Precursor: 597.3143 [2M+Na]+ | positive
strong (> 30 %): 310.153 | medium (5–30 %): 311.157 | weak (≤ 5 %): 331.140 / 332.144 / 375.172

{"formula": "C16H21N3O2", "rdbe": "8", "instrument": "Bruker timsTOF Pro 2", "collision_energy": "stepped 20/40/60 eV", "ccs": "255.6"}
